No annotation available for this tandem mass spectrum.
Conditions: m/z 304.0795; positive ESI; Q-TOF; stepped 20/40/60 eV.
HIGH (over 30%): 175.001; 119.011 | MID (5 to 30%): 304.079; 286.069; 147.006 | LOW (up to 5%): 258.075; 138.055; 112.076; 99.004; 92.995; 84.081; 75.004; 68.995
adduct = [M+H]+
formula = C13H12F3NO4
smiles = CC1CN(C(=O)c2cc(F)c(F)c(O)c2F)CC1C(=O)O
